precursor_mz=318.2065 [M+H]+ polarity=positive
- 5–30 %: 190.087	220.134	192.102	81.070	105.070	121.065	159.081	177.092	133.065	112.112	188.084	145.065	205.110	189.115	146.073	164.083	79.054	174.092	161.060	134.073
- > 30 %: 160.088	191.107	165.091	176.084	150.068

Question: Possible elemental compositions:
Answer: C19H27NO3 (+0.4 ppm), C17H29F2NS (+1.1 ppm), C9H25F2N7O3 (+1.7 ppm), C14H28ClN5O (+3.1 ppm), C14H27F4NO2 (+4.5 ppm); 8 CHNOPSFCl formulas within 5 ppm
Question: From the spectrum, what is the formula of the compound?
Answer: C19H27NO3
Question: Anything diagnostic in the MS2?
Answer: 121.065 = methoxybenzyl
Question: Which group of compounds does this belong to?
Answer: Tetrahydroisoquinolines
Question: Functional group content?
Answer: ketone, methoxy, tertiary amine, benzene ring
Question: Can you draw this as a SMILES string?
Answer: COc1cc2c(cc1OC)C1CC(=O)C(CC(C)C)CN1CC2
Question: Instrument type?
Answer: Orbitrap ID-X
Question: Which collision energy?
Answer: NCE 60%
